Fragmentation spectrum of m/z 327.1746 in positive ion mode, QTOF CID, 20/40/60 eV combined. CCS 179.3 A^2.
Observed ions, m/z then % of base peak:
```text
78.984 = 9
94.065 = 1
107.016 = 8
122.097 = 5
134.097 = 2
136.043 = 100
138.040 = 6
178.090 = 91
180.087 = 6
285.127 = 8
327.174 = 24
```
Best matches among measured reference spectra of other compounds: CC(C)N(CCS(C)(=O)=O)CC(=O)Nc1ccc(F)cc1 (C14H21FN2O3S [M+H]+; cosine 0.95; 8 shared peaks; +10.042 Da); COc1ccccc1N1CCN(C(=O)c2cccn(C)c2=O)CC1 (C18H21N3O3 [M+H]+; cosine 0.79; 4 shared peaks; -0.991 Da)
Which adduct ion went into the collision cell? [M+H]+
If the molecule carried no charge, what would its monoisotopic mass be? 326.1664
Formula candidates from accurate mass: C14H31O4PS (-2.3 ppm), C16H26N2O3S (+2.8 ppm), C16H29ClF2S (+8.2 ppm), C11H24F2N6OS (-8.3 ppm), C16H23FN2O4 (+9.6 ppm); 37 CHNOPSFCl formulas within 10 ppm
So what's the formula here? C16H26N2O3S
Exercise: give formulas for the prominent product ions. 178.090 C7H16NO2S+; 136.043 C4H10NO2S+; 78.984 CH3O2S+
Inferred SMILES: CCc1cccc(NC(=O)CN(CCS(C)(=O)=O)C(C)C)c1
